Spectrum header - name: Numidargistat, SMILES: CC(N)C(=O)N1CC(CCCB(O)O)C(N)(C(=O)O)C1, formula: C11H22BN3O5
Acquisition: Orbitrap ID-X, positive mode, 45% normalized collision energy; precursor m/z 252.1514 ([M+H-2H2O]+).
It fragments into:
181.1143  999 C8H14BN2O2+
44.0493  558 C2H6N+
199.1246  376 C8H16BN2O3+
206.1460  175 C10H17BN3O+
81.0614  151
177.1193  126 C9H14BN2O+
95.0773  79
